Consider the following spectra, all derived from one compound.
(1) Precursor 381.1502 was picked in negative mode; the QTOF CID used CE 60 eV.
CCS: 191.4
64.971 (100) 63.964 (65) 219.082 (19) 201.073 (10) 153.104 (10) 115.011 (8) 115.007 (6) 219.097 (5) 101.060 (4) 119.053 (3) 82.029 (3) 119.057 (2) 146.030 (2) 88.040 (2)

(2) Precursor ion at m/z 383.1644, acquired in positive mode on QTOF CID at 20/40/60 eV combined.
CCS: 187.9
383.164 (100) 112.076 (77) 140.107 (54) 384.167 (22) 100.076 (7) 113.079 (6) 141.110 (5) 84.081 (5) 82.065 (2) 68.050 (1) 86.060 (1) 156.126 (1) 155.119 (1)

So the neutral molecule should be 382.1575 from 381.1502 as [M-H]-; 382.1571 from 383.1644 as [M+H]+.
What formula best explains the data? C18H26N2O5S
Product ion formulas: from the [M+H]+ precursor, 140.107 C8H14NO+, 112.076 C6H10NO+, 100.076 C5H10NO+, 84.081 C5H10N+
Enter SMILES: CC(C)c1ccc(C(=O)O)cc1S(=O)(=O)NCC1(N2CCOCC2)CC1
